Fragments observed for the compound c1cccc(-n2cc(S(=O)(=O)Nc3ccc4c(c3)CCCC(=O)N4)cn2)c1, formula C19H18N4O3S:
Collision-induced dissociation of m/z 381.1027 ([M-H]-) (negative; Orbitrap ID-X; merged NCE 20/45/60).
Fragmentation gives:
| Ion m/z | I | annotation |
| ----- | ----- | ----- |
| 50.0033 | 7 | C3N- |
| 92.0503 | 9 | C6H6N- |
| 141.0456 | 70 | C9H5N2- |
| 143.0611 | 72 |  |
| 173.0715 | 3 |  |
| 174.0794 | 8 | C10H10N2O- |
| 290.1296 | 9 |  |
| 381.1027 | 100 | C19H17N4O3S- |
